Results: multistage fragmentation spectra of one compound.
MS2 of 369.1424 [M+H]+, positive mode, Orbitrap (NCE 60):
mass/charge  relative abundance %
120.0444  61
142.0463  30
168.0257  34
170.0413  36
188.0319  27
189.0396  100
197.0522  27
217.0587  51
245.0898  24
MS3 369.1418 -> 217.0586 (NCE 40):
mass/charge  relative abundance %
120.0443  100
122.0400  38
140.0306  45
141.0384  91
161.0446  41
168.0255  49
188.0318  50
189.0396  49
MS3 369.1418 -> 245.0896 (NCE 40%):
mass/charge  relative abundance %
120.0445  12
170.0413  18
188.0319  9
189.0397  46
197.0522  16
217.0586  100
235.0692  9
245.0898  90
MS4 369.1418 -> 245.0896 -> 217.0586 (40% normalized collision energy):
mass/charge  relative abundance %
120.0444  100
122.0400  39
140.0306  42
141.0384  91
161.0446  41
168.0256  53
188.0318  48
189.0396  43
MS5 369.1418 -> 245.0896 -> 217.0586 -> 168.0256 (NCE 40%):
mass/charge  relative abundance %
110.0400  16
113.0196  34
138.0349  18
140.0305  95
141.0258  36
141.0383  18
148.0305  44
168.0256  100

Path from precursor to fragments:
C18H20F3N2O3+ -(C9H12O2)-> C9H8F3N2O+
C18H20F3N2O3+ -(C7H8O2)-> C11H12F3N2O+ -(C2H4)-> C9H8F3N2O+ -(CH4FN)-> C8H4F2NO+
{"formula": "C18H19F3N2O3", "name": "6-cyclopropyl-2-[3-(4-methoxyphenoxy)propyl]-4-(trifluoromethyl)-2,3-dihydropyridazin-3-one", "smiles": "COc1ccc(OCCCn2nc(C3CC3)cc(C(F)(F)F)c2=O)cc1"}
